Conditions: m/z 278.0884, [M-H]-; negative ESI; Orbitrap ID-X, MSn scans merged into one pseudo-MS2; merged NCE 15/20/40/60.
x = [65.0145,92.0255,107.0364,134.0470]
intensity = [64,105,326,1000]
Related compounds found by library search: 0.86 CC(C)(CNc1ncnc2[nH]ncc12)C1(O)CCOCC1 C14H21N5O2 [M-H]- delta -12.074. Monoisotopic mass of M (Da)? 279.0968. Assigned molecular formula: C11H13N5O4. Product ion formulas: 134.0470 C5H4N5-. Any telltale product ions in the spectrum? 134.0470 = deprotonated adenine. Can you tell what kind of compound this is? Imidazopyrimidines. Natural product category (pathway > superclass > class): Carbohydrates; Nucleosides; Purine nucleos(t)ides. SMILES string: C=C1OC(CO)(n2cnc3c(N)ncnc32)C(O)C1O. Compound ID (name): decoyinine. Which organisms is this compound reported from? Streptomyces angustmyceticus.
